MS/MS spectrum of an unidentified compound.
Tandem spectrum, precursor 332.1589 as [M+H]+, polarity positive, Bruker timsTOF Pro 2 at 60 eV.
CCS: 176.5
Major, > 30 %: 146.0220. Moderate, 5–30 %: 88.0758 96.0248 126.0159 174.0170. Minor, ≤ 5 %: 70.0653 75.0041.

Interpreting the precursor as [M+H]+ gives M = 332.1589 - 1.0073, i.e. 331.1516 Da.
Note: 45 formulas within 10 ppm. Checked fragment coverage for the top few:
C10H18FN9O3 -0.1 ppm, 99%
C15H20F3N3O2 +2.6 ppm, 100%
C9H25N5O6S -2.8 ppm, 99%
C13H17N9O2 +3.3 ppm, 94%
C15H20F3N3O2 was retained as the molecular formula: +2.6 ppm, RDBE 6, best fragment agreement.
Proposed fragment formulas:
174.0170 C7H3F3NO+, loss of C8H18N2O
146.0220 C6H3F3N+, loss of C9H18N2O2
88.0758 C4H10NO+, loss of C11H11F3N2O
With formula C15H20F3N3O2, the structure that explains the spectrum is N(CC(C)(C)N1CCOCC1)C(=O)c1ccc(C(F)(F)F)nc1.
